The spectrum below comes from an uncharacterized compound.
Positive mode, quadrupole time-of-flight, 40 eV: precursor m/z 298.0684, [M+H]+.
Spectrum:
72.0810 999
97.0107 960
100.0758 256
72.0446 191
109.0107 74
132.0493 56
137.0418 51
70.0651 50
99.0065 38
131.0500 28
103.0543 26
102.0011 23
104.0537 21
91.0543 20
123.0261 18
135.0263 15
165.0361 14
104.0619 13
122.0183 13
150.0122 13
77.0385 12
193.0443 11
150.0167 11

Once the [M+H]+ adduct is accounted for, M = 298.0684 - 1.0073 = 297.0611 Da.
Tolerance 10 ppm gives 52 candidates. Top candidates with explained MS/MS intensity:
C12H15N3O2S2 +1.9 ppm, 98%
C7H10F3N7OS -2.8 ppm, 99%
C9H13F2N3O4S +5.5 ppm, 99%
Fragment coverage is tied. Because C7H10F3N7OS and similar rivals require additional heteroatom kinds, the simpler C12H15N3O2S2 is chosen (+1.9 ppm; RDBE 7).
Consistent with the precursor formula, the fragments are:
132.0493 C5H10NOS+, loss of C7H6N2OS
100.0758 C5H10NO+, loss of C7H6N2OS2
97.0107 C5H5S+, loss of C7H11N3O2S
72.0810 C4H10N+, loss of C8H6N2O2S2
72.0446 C3H6NO+, loss of C9H10N2OS2
Observed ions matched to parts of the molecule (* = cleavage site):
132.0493 *SC(C)C(=O)N(C)C
100.0758 *C(C)C(=O)N(C)C
97.0107 *Cc1cccs1
72.0446 *C(=O)N(C)C
Best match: CC(Sc1nnc(Cc2cccs2)o1)C(=O)N(C)C [C12H15N3O2S2]
